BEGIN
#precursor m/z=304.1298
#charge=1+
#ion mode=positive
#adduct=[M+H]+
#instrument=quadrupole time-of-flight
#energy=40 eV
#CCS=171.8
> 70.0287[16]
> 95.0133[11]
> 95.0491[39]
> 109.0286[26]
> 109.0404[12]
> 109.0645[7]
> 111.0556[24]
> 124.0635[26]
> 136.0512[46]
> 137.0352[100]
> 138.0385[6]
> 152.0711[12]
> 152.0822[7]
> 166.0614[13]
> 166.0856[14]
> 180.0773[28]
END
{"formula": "C15H17N3O4", "smiles": "Cc1ccc(C2COCCN2C(=O)c2ccc(=O)n(C)n2)o1"}
